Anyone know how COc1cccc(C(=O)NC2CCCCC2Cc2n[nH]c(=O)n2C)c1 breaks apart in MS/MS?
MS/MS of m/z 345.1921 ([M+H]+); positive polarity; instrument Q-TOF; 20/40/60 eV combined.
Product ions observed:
77.039 17, 79.055 3, 81.071 5, 92.026 11, 107.050 30, 109.066 3, 112.051 6, 113.059 3, 114.067 3, 135.045 95, 152.072 4, 194.130 62, 345.192 100
CCS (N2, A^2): 189.4
